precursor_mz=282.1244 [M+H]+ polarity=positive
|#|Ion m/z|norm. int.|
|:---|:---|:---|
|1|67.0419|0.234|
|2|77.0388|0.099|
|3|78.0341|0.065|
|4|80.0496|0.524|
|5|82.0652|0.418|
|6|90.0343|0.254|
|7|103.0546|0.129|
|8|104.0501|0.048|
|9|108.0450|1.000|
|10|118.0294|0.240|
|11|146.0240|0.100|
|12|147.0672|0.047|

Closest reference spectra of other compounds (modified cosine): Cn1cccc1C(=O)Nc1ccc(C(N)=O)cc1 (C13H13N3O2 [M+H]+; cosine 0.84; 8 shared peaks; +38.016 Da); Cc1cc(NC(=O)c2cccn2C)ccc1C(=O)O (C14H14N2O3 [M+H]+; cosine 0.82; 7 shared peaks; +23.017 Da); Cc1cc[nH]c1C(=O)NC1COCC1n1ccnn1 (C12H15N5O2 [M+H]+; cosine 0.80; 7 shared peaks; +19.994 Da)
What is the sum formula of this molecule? C16H15N3O2
Please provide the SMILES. Cc1cnc(-c2cccc(NC(=O)c3cccn3C)c2)o1
Instrument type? Bruker timsTOF Pro 2
CE: 60 eV
CCS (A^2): 171.3
